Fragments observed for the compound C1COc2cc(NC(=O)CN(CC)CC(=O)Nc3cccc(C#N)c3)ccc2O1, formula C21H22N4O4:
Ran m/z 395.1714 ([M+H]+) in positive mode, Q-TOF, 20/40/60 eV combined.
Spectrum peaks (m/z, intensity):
[104.050:3]
[131.061:55]
[136.050:6]
[152.071:4]
[164.071:100]
[216.114:93]
[249.124:74]
[395.172:21]
CCS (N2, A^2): 203.6
